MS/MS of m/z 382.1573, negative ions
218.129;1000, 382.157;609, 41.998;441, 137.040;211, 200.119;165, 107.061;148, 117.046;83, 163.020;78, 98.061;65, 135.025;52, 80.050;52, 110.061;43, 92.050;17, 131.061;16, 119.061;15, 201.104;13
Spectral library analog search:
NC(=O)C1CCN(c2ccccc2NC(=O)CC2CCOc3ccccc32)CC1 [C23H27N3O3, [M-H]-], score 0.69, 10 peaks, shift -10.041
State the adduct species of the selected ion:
[M-H]-
Give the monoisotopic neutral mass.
383.1645
Formula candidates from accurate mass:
C21H22FN3O3 (+0.1 ppm), C17H26F4NO2P (+2.2 ppm), C17H31Cl2NO4 (+4.1 ppm); 43 CHNOPSFCl formulas within 5 ppm
What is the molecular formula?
C21H22FN3O3
Precursor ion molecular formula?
C21H21FN3O3-
Note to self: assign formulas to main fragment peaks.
218.129 C12H16N3O-; 200.119 C12H14N3-; 163.020 C9H4FO2-; 137.040 C8H6FO-; 117.046 C7H5N2-; 107.061 C6H7N2-; 98.061 C5H8NO-; 41.998 CNO-
Ring/double-bond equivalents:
12
Structure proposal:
NC(=O)C1CCN(c2ccccc2NC(=O)C2Cc3cc(F)ccc3O2)CC1
Which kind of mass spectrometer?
Orbitrap ID-X
Which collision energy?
merged NCE 20/30/60
